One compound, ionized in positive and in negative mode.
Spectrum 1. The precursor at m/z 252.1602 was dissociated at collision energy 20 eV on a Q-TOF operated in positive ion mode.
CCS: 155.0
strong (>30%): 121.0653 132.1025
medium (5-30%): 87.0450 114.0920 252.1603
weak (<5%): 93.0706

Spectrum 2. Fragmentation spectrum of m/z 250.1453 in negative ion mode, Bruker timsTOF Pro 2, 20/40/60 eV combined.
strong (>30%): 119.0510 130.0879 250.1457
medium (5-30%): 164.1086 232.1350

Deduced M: 251.1529 from 252.1602 as [M+H]+; 251.1526 from 250.1453 as [M-H]-.
Question: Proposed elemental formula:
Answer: C14H21NO3
Question: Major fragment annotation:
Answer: from the [M-H]- precursor, 232.1350 C14H18NO2-, 164.1086 C10H14NO-, 130.0879 C6H12NO2-, 119.0510 C8H7O-
Question: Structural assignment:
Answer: CCN(CCCC(=O)O)C(C)c1cccc(O)c1
